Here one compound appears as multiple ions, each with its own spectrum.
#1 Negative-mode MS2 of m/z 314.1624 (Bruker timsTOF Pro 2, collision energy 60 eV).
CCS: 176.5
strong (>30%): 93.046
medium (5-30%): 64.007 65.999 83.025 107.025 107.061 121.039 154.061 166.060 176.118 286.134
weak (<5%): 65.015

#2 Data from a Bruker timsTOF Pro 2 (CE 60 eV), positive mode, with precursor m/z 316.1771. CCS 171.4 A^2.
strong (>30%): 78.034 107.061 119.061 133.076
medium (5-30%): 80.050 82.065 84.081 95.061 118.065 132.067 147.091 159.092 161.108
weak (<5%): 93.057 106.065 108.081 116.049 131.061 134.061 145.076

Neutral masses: 315.1697 from 314.1624 as [M-H]-, 315.1698 from 316.1771 as [M+H]+.
FORMULA	C16H21N5O2
FRAGMENTS	from the [M+H]+ precursor, 161.108 C10H13N2+; 133.076 C8H9N2+; 119.061 C7H7N2+; 107.061 C6H7N2+; 78.034 C5H4N+
SMILES	CCn1c(=O)cc(N2CCC(CNc3ccccn3)C2)[nH]c1=O
